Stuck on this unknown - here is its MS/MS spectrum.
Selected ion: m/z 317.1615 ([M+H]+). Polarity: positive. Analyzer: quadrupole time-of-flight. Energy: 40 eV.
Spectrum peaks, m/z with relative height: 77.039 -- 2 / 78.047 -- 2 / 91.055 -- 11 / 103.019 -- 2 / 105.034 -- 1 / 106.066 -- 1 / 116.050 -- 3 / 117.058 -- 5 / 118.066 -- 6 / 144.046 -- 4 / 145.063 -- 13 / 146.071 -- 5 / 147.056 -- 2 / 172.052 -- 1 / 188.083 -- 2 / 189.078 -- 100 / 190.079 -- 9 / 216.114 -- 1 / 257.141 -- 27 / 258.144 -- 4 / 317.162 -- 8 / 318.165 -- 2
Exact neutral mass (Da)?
316.1535
Precursor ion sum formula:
C16H21N4O3+
Peak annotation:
257.141 C14H17N4O+, 189.078 C9H9N4O+, 118.066 C8H8N+, 117.058 C8H7N+, 91.055 C7H7+
Which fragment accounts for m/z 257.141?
C14H17N4O+
Which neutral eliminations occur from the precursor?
C2H4O2 (acetic acid) to 257.141
Signature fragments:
77.039 = phenyl
Formula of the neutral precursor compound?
C16H20N4O3
double_bond_equivalents:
9
Substructures:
carboxylic acid, amide, benzene ring
What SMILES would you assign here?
CC(C)C(C)(CC(=O)O)NC(=O)c1ccc(-n2ccnn2)cc1
